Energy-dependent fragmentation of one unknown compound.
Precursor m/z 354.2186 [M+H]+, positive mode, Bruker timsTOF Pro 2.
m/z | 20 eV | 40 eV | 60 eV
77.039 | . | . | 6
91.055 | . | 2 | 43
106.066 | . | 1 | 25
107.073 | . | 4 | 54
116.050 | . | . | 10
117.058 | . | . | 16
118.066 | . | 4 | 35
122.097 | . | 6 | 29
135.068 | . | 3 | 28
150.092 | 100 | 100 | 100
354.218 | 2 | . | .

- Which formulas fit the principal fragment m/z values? 150.092 C9H12NO+; 135.068 C8H9NO+; 122.097 C8H12N+; 118.066 C8H8N+; 117.058 C8H7N+; 116.050 C8H6N+; 107.073 C7H9N+; 106.066 C7H8N+
- What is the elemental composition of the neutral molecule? C21H27N3O2
- Elucidated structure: c1(C)nc(OC)cc(C)c1CN1CCN(C(=O)Cc2ccccc2)CC1
- Which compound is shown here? 1-{4-[(6-methoxy-2,4-dimethylpyridin-3-yl)methyl]piperazin-1-yl}-2-phenylethan-1-one
